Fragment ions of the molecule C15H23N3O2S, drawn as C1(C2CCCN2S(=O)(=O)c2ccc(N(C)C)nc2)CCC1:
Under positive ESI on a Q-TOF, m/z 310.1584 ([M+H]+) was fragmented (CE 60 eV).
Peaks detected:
tall, > 30 %: 107.0607, 121.0765, 122.0842
medium, 5–30 %: 78.0338, 79.0418, 80.0494, 82.0652, 93.0574, 94.0652, 96.0810, 108.0683, 110.0602, 111.0917, 137.0712, 139.0872, 202.0649
